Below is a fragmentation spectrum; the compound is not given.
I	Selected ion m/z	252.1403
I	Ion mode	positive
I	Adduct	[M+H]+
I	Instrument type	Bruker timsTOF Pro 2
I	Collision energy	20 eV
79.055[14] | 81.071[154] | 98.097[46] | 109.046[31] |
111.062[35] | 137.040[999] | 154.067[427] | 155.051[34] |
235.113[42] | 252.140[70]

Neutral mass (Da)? 251.1322
What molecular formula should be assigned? C14H18FNO2
Can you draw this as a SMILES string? c1(C)cc(F)ccc1C(=O)NC1(CO)CCCC1
